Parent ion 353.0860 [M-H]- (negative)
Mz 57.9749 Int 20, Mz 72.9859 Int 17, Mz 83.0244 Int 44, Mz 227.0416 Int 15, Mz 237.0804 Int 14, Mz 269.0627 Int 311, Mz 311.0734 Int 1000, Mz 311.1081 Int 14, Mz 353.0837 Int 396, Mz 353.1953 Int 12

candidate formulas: C13H18N6O2S2 (0.0 ppm), C15H13F3N4O3 (-2.0 ppm), C12H14N6O7 (+2.5 ppm), C11H19ClN4O7 (-2.7 ppm), C17H17ClF2N2O2 (-3.9 ppm); 60 CHNOPSFCl formulas within 5 ppm
formula: C13H18N6O2S2
smiles: CC(=O)Nc1nnc(CCCCCc2nnc(NC(C)=O)s2)s1
instrument: Orbitrap ID-X
collision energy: NCE 20
